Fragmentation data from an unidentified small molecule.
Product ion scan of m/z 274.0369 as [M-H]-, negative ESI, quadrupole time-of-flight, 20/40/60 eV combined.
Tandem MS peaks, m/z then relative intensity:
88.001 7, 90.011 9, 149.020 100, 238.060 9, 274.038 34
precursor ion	C11H8ClF3N3-
formula	C11H9ClF3N3
rdbe	7
smiles	FC(F)(F)c1c[nH]c(NCc2ccccc2Cl)n1
